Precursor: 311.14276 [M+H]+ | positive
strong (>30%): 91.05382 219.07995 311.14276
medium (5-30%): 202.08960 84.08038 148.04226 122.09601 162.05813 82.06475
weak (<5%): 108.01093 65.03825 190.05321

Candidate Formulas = C15H22N2O3S (+1.2 ppm), C13H24F2N2S2 (+1.9 ppm), C18H18F4 (+3.3 ppm); 21 CHNOPSFCl formulas within 5 ppm
Formula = C15H22N2O3S
Precursor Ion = C15H23N2O3S+
Smiles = CN(Cc1ccccc1)C(=O)C1CCN(S(C)(=O)=O)CC1
Name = N-benzyl-N-methyl-1-(methylsulfonyl)-4-piperidinecarboxamide
Instrument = Orbitrap ID-X
Collision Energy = merged NCE 15/20/30/60
